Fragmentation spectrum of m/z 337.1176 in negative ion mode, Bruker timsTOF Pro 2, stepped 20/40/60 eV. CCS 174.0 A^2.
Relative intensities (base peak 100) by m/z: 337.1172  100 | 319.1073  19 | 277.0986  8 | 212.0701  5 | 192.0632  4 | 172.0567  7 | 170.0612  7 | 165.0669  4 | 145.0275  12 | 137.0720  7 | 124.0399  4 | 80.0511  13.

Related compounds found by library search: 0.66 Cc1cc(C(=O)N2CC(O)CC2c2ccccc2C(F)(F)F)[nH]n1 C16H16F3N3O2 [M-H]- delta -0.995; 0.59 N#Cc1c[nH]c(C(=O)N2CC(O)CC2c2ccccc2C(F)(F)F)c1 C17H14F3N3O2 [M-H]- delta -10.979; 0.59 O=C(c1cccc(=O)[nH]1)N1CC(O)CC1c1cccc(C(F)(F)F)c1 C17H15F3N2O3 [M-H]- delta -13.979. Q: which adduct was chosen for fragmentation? [M-H]-. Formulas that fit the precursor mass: C12H15FN8O3 (-0.7 ppm), C17H17F3N2O2 (+2.0 ppm), C13H24Cl2N4O2 (-8.1 ppm), C22H17F3 (-9.9 ppm); 71 CHNOPSFCl formulas within 10 ppm. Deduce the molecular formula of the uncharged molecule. C17H17F3N2O2. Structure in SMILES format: Cc1cc[nH]c1C(=O)N1CC(O)CC1c1ccccc1C(F)(F)F.
